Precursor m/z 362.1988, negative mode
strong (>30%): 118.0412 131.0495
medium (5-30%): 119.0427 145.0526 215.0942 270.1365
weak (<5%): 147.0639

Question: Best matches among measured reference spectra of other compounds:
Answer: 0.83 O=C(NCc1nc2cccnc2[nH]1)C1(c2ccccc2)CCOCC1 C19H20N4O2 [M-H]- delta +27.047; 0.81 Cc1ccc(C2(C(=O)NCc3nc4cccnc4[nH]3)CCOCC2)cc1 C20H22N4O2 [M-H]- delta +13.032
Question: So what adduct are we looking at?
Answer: [M-H]-
Question: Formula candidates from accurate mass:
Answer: C21H25N5O (+0.5 ppm), C18H34FNOS2 (-1.4 ppm), C16H25F4N5 (+4.0 ppm), C13H29F4N5S (-5.2 ppm), C21H30FNOS (+7.9 ppm); 32 CHNOPSFCl formulas within 10 ppm
Question: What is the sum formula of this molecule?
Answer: C21H25N5O
Question: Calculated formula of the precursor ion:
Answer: C21H24N5O-
Question: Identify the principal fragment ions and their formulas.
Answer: 270.1365 C14H16N5O-, 215.0942 C11H11N4O-, 145.0526 C7H5N4-, 118.0412 C6H4N3-
Question: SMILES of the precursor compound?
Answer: C(c1ccccc1)N1CCC(C)(C(=O)NCc2nc3cccnc3[nH]2)CC1
Question: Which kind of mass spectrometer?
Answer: Bruker timsTOF Pro 2
Question: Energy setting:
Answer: 60 eV
Question: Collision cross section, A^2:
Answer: 197.1
